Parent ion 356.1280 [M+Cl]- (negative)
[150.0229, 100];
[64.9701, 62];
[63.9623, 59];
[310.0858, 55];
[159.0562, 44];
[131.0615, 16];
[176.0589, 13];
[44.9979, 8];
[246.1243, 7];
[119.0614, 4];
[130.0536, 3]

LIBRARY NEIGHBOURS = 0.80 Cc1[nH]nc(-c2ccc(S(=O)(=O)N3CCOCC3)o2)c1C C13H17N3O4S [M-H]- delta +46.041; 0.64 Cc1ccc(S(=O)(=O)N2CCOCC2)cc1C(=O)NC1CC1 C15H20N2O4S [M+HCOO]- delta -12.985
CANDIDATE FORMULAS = C18H27NS2 (+0.3 ppm), C14H24FNO6 (-0.5 ppm), C10H23N7O3S (+0.9 ppm), C18H19N5O (-1.1 ppm), C10H21ClFN9 (-2.0 ppm); 12 CHNOPSFCl formulas within 5 ppm
FORMULA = C18H19N5O
FRAGMENTS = 159.0562 C9H7N2O-, 131.0615 C8H7N2-, 119.0614 C7H7N2-
SMILES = O=C(NCCn1nccn1)NC(c1ccccc1)c1ccccc1
INSTRUMENT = Orbitrap ID-X, MSn scans merged into one pseudo-MS2
COLLISION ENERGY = NCE 15/20/40/60 merged
